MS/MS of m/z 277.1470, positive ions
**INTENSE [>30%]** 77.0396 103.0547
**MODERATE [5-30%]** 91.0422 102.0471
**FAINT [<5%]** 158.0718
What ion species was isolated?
[M+H]+
State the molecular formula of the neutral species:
C14H17FN4O
Which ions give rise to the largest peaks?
158.0718 C9H8N3+
Q: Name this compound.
[(2S,4S)-4-fluoro-1-[(2-phenyl-2H-1,2,3-triazol-4-yl)methyl]pyrrolidin-2-yl]methanol
Write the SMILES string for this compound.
OCC1CC(F)CN1Cc1cnn(-c2ccccc2)n1
Instrument:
Bruker timsTOF Pro 2
Energy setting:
60 eV
Collision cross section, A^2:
165.3
